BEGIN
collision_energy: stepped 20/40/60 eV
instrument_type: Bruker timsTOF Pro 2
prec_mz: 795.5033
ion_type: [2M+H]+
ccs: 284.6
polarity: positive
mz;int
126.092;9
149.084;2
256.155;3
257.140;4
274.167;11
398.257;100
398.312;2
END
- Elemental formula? C22H31N5O2
- What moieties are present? amide; pyridine; pyrazole
- Which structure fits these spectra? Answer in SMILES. c1nc2[nH]nc(C)c2cc1NC(=O)C1CCC(NC(=O)CC2CCCCC2)CC1
